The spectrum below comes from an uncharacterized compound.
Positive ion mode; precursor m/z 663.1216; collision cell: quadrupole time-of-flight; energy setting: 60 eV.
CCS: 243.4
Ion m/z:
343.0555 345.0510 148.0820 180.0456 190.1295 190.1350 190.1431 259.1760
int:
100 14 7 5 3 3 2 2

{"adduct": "[2M+Na]+", "formula": "C15H16N2O2S2", "smiles": "O=C(NCc1cccs1)C1CCCN1C(=O)c1cccs1"}
